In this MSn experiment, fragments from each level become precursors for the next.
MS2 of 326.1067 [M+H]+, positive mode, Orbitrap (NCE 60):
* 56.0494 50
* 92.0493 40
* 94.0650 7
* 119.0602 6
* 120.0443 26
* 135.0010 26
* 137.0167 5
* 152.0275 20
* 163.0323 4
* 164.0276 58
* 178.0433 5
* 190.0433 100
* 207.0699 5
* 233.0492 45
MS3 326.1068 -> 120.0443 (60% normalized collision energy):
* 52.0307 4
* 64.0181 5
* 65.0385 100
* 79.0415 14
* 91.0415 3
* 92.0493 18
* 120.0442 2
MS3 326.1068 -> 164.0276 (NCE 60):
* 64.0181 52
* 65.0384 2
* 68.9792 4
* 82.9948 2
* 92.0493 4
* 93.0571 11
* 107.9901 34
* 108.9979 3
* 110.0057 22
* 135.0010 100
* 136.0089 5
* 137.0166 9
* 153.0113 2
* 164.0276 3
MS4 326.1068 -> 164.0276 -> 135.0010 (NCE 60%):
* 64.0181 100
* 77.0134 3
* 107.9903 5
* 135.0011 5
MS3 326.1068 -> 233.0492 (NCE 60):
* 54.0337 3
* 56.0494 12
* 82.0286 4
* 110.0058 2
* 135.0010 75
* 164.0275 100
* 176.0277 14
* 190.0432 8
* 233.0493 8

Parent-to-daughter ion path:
C16H16N5OS+ -(C9H10N4S)-> C7H6NO+
C16H16N5OS+ -(C9H10N2O)-> C7H6N3S+ -(CH3N)-> C6H3N2S+
C16H16N5OS+ -(C6H7N)-> C10H9N4OS+
Assigned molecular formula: C16H15N5OS. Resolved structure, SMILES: c1cncc(CC(=O)NC2CN(c3ncnc4ccsc34)C2)c1.
